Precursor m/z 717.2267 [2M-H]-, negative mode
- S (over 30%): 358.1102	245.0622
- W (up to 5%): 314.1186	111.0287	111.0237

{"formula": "C19H18FNO5", "groups": "carboxylic acid, amide, benzene ring, morpholine, aryl fluoride", "smiles": "O=C(O)C1COCCN1C(=O)c1cccc(COc2cccc(F)c2)c1", "name": "4-{3-[(3-fluorophenoxy)methyl]benzoyl}morpholine-3-carboxylic acid", "instrument": "Bruker timsTOF Pro 2", "collision_energy": "40 eV", "ccs": "255.8"}
